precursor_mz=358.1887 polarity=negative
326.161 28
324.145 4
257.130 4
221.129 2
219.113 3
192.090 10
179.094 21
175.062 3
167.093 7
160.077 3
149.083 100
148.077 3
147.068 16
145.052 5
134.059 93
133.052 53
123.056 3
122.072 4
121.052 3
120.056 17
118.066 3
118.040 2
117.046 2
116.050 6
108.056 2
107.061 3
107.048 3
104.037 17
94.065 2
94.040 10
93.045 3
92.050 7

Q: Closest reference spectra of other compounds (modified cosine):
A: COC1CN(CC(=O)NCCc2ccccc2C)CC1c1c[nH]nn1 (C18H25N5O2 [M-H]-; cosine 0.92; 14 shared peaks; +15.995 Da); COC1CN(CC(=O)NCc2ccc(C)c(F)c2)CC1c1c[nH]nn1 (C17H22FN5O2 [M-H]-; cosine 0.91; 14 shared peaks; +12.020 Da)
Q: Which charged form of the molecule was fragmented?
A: [M-H]-
Q: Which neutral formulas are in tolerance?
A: C18H25N5O3 (+0.7 ppm), C18H30FNO3S (+8.2 ppm), C16H32F3NS2 (+8.8 ppm); 39 CHNOPSFCl formulas within 10 ppm
Q: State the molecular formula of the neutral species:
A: C18H25N5O3
Q: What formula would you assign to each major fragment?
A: 149.083 C7H9N4-; 134.059 C8H8NO-; 133.052 C6H5N4-
Q: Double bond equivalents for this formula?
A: 9
Q: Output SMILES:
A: COCc1ccccc1CNC(=O)CN1CC(OC)C(c2c[nH]nn2)C1
Q: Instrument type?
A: Bruker timsTOF Pro 2
Q: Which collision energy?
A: 40 eV
Q: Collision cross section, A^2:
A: 186.1
